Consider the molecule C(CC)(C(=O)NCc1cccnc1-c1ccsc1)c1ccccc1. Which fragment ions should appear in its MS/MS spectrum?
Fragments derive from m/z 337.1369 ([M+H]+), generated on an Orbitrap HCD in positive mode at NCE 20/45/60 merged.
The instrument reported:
minor, <5% | 141.0573 [C10H7N+]
moderate, 5-30% | 119.0853 [C9H11+]; 130.0649 [C9H8N+]; 147.0263; 173.0293 [C10H7NS+]; 191.0636 [C10H11N2S+]
major, >30% | 91.0539 [C7H7+]; 174.0371 [C10H8NS+]; 337.1365 [C20H21N2OS+]
